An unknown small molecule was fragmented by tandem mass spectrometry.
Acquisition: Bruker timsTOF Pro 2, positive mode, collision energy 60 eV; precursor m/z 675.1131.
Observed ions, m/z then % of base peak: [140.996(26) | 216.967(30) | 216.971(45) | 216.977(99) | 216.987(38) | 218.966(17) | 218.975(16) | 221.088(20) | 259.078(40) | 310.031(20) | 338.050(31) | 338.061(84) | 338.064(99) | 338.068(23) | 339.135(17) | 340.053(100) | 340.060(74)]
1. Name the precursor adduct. [2M+H]+
2. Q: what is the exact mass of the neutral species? 337.0539
3. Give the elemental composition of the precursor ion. C32H33Cl2N2O6S2+
4. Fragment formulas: 338.061 C16H17ClNO3S+; 310.031 C14H13ClNO3S+; 216.971 C8H6ClO3S+
5. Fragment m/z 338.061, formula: C16H17ClNO3S+
6. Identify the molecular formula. C16H16ClNO3S
7. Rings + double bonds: 9
8. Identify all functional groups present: amide; sulfone; benzene ring; aryl chloride
9. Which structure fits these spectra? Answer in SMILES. CCc1cccc(NC(=O)c2ccc(Cl)c(S(C)(=O)=O)c2)c1
